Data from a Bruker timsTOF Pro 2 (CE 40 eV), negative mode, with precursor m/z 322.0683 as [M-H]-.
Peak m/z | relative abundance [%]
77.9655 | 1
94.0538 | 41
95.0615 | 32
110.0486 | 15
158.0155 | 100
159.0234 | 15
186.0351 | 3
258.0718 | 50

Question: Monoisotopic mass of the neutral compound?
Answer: 323.0751
Question: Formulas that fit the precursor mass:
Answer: C11H15F2N3O4S (+1.4 ppm), C14H9N7O3 (-3.4 ppm), C11H19Cl2N5S (+5.4 ppm); 76 CHNOPSFCl formulas within 10 ppm
Question: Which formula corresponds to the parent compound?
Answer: C11H15F2N3O4S
Question: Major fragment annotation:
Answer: 258.0718 C10H13FN3O2S-; 159.0234 C5H7N2O2S-; 95.0615 C5H7N2-; 94.0538 C5H6N2-
Question: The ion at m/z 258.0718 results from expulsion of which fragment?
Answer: CHFO2
Question: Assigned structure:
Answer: c1(C)[nH]nc(C)c1S(=O)(=O)N1CCC(C(=O)O)C(F)(F)C1
